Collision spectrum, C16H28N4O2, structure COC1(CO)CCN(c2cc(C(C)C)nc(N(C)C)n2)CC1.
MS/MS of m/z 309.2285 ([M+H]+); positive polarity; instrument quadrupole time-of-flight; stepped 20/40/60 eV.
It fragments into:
tall, above 30% of base peak:
193.1455 [C10H17N4+], 309.2290 [C16H29N4O2+]
medium, 5-30%:
95.0608, 164.1182 [C9H14N3+], 277.2028 [C15H25N4O+]
short, below 5%:
150.1024 [C8H12N3+], 177.1141 [C9H13N4+], 178.1224, 179.1297 [C9H15N4+], 231.1609 [C13H19N4+], 247.1919 [C14H23N4+], 261.1714 [C14H21N4O+], 262.1776, 263.1866 [C14H23N4O+]
CCS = 180.9
